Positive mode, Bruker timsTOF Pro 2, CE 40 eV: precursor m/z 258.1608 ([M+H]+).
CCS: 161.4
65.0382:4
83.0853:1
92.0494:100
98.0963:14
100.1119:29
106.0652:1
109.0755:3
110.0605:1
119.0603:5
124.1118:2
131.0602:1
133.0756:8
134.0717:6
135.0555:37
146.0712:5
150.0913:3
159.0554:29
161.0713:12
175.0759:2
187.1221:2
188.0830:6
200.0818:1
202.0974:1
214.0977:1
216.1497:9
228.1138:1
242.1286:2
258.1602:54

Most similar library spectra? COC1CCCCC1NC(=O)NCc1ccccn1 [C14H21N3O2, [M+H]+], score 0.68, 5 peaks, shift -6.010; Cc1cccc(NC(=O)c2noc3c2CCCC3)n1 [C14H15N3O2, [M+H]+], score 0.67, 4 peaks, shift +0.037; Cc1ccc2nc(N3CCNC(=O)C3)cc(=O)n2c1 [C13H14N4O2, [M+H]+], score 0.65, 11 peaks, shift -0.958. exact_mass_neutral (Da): 257.1528. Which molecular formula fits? C15H19N3O. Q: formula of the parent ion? C15H20N3O+. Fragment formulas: 216.1497 C13H18N3+; 188.0830 C10H10N3O+; 161.0713 C9H9N2O+; 159.0554 C9H7N2O+; 146.0712 C8H8N3+; 133.0756 C8H9N2+; 100.1119 C6H14N+; 98.0963 C6H12N+. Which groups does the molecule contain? pyridine, piperidine, pyrimidine. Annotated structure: Cc1ccc2nc(N3CCC(C)CC3)cc(=O)n2c1.
